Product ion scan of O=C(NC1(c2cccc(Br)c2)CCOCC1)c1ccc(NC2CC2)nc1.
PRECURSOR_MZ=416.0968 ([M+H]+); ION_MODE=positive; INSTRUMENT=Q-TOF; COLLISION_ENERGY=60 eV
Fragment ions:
s [>30%]:
121.0406, 133.0769, 135.0929, 162.0681, 178.0981
m [5-30%]:
78.0349, 91.0556, 93.0456, 118.0531, 138.0672, 150.0671, 161.0719
CCS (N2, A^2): 201.9
